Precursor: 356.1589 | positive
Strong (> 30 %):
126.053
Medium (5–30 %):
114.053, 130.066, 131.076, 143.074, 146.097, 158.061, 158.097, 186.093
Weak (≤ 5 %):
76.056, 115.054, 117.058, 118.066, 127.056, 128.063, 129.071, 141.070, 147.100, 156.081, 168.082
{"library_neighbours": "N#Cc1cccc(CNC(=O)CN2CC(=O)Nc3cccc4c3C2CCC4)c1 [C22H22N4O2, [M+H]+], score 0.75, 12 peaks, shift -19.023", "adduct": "[M+H]+", "formula": "C17H20F3N3O2", "fragments": "126.053 C4H7F3N+; 117.058 C8H7N+; 114.053 C3H7F3N+", "rdbe": "8", "groups": "amide; lactam; tertiary amine; benzene ring; trifluoromethyl", "smiles": "c12c3cccc1NC(=O)CN(CC(=O)N(C)CC(F)(F)F)C2CCC3", "instrument": "Bruker timsTOF Pro 2", "collision_energy": "60 eV", "ccs": "176.3"}
